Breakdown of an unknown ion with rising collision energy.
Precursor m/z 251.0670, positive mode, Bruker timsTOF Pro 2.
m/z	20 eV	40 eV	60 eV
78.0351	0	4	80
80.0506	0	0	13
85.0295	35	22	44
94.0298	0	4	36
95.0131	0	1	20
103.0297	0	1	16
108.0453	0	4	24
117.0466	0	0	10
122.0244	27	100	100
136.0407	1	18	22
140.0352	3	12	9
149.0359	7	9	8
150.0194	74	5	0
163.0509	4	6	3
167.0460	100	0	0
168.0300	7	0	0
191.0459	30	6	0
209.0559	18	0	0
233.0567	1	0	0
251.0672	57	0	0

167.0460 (C7H7N2O3+) is most intense at low collision energy but is overtaken by 122.0244 (C6H4NO2+) at high collision energy.
{"adduct": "[M+H]+", "fragments": "209.0559 C9H9N2O4+, 191.0459 C9H7N2O3+, 167.0460 C7H7N2O3+, 150.0194 C7H4NO3+, 136.0407 C7H6NO2+, 122.0244 C6H4NO2+, 117.0466 C7H5N2+, 108.0453 C6H6NO+", "formula": "C11H10N2O5", "smiles": "O=C1CC(NC(=O)c2ccc(C(=O)O)cn2)CO1"}
